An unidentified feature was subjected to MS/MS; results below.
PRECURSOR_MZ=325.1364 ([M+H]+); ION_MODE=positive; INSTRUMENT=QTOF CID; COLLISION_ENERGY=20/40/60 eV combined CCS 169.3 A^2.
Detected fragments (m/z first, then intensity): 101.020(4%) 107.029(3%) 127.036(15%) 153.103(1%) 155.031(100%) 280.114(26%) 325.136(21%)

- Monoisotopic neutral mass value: 324.1285
- Which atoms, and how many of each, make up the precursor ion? C16H19F2N2O3+
- Annotate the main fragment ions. 280.114 C15H16F2NO2+; 155.031 C8H5F2O+; 127.036 C7H5F2+
- Ion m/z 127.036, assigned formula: C7H5F2+
- Losses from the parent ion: CH3NO (formamide (or NH3 + CO)) to 280.114
- Elemental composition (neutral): C16H18F2N2O3
- DBE: 8
- What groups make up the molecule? amide; benzene ring; pyrrolidine; aryl fluoride
- What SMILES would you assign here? Cc1cc(F)c(C(=O)N2CC3COCCC3(C(N)=O)C2)c(F)c1
